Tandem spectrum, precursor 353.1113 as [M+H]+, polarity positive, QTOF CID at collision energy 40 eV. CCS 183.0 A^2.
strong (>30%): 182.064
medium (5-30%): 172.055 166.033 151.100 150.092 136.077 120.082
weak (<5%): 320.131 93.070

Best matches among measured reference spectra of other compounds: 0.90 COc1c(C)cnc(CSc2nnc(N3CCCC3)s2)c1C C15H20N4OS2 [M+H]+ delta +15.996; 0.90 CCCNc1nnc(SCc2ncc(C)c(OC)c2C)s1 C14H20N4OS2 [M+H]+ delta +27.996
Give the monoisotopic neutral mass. 352.1028
What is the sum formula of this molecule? C15H20N4O2S2
Any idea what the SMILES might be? COc1c(C)cnc(CSc2nnc(N3CCOCC3)s2)c1C
